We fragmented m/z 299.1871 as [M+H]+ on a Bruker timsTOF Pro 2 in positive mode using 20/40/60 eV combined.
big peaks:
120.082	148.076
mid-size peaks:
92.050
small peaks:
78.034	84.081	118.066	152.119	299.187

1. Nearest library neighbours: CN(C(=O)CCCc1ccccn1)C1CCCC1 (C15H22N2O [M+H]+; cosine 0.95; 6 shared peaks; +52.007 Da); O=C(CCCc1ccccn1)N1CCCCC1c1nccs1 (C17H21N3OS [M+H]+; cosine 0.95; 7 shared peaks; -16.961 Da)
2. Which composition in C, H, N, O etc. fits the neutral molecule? C17H22N4O
3. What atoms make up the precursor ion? C17H23N4O+
4. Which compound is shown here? 1-[3-(1H-pyrazol-1-yl)piperidin-1-yl]-4-(pyridin-2-yl)butan-1-one
5. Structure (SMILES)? O=C(CCCc1ccccn1)N1CCCC(n2cccn2)C1
